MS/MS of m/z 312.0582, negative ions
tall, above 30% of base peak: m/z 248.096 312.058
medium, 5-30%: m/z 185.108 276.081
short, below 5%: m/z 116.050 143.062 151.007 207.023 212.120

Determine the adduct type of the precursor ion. [M-H]-
Candidate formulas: C13H16ClN3O2S (+1.0 ppm), C13H13ClFN3O3 (+8.1 ppm), C9H12ClN9S (+9.5 ppm); 63 CHNOPSFCl formulas within 10 ppm
Elemental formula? C13H16ClN3O2S
Product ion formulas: 276.081 C13H14N3O2S-
Top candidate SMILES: C1CNC(CCNS(=O)(=O)c2ccc(C#N)cc2Cl)C1
Structure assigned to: 2-chloro-4-cyano-N-{2-[(2R)-pyrrolidin-2-yl]ethyl}benzene-1-sulfonamide
MS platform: Bruker timsTOF Pro 2
Which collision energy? 20 eV
Collision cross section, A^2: 168.8
